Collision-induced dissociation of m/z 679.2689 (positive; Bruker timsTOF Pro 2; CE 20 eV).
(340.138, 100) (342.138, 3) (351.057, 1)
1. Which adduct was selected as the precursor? [2M+H]+
2. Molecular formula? C17H22FNO3S
